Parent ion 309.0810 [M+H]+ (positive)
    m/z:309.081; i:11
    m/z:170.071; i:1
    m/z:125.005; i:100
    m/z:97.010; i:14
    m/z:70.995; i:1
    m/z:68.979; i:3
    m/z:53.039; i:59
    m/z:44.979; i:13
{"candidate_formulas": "C11H15F2N2O4P (-0.1 ppm), C16H12N4OS (+1.8 ppm), C6H16ClF2N6O2P (+2.7 ppm), C14H14FN2O3P (+3.6 ppm), C9H16ClF3N2O4 (-4.4 ppm); 31 CHNOPSFCl formulas within 5 ppm", "formula": "C16H12N4OS", "fragments": "97.010 C5H5S+", "rdbe": "13", "name": "5-(5-METHYLTHIOPHEN-2-YL)-3-[3-(1H-PYRAZOL-5-YL)PHENYL]-1,2,4-OXADIAZOLE", "smiles": "Cc1ccc(-c2nc(-c3cccc(-c4ccn[nH]4)c3)no2)s1", "instrument": "Orbitrap ID-X, MSn scans merged into one pseudo-MS2", "collision_energy": "stepped or merged NCE 20/30/40/60"}
